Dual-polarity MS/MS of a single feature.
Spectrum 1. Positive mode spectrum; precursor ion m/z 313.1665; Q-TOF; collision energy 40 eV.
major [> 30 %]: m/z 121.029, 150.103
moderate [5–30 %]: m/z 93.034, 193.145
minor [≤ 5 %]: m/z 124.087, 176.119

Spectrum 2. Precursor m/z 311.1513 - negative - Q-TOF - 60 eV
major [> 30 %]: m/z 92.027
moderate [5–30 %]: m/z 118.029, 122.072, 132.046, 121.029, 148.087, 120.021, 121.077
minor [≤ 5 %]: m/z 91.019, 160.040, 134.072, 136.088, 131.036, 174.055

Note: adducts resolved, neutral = 312.1592 from 313.1665 as [M+H]+; 312.1586 from 311.1513 as [M-H]-.
Formula	C17H20N4O2
Fragments	from the [M+H]+ precursor, 193.145 C10H17N4+; 150.103 C8H12N3+; 121.029 C7H5O2+; 93.034 C6H5O+
Smiles	Cc1cnc(N2CCN(C(=O)c3ccc(O)cc3)CC2)nc1C
